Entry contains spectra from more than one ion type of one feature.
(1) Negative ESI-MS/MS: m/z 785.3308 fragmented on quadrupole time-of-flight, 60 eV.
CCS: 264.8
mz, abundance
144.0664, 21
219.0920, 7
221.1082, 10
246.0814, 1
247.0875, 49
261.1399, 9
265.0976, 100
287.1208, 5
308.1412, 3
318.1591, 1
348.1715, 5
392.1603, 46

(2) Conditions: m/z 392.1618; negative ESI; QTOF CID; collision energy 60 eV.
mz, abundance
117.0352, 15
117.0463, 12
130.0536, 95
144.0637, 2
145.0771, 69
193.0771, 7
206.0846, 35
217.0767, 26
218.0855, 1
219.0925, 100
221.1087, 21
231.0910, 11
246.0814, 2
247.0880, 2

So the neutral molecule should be 393.1690 from 785.3308 as [2M-H]-, 393.1691 from 392.1618 as [M-H]-.
Question: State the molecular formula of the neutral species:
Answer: C22H23N3O4
Question: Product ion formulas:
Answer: from the [2M-H]- precursor, 392.1603 C22H22N3O4-, 247.0875 C16H11N2O-, 221.1082 C15H13N2-, 219.0920 C15H11N2-, 144.0664 C6H10NO3-
Question: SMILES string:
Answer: O=C(O)CC1CN(C(=O)CCc2nc3ccccc3n2-c2ccccc2)CCO1
